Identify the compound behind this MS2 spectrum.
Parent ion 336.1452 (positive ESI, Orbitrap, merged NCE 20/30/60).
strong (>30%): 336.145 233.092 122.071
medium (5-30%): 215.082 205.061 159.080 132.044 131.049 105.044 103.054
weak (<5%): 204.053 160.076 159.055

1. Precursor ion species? [M+H]+
2. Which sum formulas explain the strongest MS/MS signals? 215.082 C12H11N2O2+; 159.055 C9H7N2O+; 122.071 C6H8N3+; 105.044 C6H5N2+; 103.054 C8H7+
3. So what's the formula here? C18H17N5O2
4. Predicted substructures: amide; benzene ring; pyridine; pyrazole
5. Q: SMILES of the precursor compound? CCOc1cccc(-c2cc(C(=O)NN=Cc3cccnc3)[nH]n2)c1
